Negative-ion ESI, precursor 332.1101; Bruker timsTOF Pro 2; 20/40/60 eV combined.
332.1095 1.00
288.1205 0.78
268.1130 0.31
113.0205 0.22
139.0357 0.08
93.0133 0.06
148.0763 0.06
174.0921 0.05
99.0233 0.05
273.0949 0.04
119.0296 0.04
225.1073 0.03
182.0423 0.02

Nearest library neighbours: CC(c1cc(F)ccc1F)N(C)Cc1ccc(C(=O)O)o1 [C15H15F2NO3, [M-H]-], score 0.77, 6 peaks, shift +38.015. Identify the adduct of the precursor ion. [M-H]-. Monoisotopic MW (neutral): 333.1176. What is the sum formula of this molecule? C18H17F2NO3. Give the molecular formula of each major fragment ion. 288.1205 C17H16F2NO-; 268.1130 C17H15FNO-; 139.0357 C8H5F2-; 113.0205 C6H3F2-; 93.0133 C6H2F-. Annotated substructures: carboxylic acid, amide, benzene ring, aryl fluoride. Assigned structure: CC(NC(=O)CCc1ccc(C(=O)O)cc1)c1ccc(F)c(F)c1. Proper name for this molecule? 4-(2-{[1-(3,4-difluorophenyl)ethyl]carbamoyl}ethyl)benzoic acid.
